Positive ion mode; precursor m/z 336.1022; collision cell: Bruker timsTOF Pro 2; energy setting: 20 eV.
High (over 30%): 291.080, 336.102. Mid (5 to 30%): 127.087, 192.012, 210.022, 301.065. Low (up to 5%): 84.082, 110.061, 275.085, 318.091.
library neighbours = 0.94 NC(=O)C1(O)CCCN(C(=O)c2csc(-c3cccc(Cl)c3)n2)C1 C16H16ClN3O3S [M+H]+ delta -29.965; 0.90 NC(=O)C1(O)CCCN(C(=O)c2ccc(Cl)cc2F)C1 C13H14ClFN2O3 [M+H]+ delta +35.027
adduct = [M+H]+
formula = C15H17N3O4S
precursor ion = C15H18N3O4S+
smiles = Cc1ccc(-c2nc(C(=O)N3CCCC(O)(C(N)=O)C3)cs2)o1
